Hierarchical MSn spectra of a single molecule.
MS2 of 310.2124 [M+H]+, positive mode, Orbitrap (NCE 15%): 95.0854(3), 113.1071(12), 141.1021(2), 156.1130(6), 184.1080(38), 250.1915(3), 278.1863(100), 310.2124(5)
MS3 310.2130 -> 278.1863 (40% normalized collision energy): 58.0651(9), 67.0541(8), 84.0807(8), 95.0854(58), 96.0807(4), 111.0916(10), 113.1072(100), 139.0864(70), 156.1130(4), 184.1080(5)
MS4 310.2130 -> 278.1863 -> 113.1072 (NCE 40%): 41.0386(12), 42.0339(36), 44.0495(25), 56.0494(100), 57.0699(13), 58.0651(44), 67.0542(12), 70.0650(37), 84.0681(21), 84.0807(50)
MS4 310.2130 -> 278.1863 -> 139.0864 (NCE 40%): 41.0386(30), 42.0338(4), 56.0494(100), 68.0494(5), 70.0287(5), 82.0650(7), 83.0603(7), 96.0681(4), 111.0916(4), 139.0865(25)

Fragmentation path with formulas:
C16H28N3O3+ -(CH4O)-> C15H24N3O2+ -(C9H11NO2)-> C6H13N2+
C16H28N3O3+ -(CH4O)-> C15H24N3O2+ -(C8H13NO)-> C7H11N2O+
Q: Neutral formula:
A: C16H27N3O3
Q: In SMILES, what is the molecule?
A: COC1(CNC(=O)N2CCN(C3CC3)C(=O)C2)CCCCC1
